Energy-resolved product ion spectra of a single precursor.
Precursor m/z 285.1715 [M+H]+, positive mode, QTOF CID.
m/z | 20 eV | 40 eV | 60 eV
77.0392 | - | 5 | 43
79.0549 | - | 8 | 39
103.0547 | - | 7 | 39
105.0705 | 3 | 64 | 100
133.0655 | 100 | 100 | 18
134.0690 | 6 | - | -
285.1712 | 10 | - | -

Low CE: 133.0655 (C9H9O+) most intense. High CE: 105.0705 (C8H9+) most intense.
FRAGMENTS	133.0655 C9H9O+; 105.0705 C8H9+; 103.0547 C8H7+; 77.0392 C6H5+
FORMULA	C16H20N4O
SMILES	Cc1ccc(C(=O)N2CCCCC2c2nc[nH]n2)c(C)c1
